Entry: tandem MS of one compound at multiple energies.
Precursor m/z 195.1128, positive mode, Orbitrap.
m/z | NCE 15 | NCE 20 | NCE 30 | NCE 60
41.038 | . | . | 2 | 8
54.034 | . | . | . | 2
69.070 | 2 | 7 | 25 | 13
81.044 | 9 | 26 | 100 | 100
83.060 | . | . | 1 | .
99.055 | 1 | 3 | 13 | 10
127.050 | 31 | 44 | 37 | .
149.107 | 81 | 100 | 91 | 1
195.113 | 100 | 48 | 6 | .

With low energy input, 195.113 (C10H15N2O2+) is the prominent product ion; with high energy input, 81.044 (C4H5N2+) is.
Question: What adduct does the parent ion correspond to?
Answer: [M+H]+
Question: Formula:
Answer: C10H14N2O2
Question: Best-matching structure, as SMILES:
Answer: O=C(O)Cc1ccn(C2CCCC2)n1
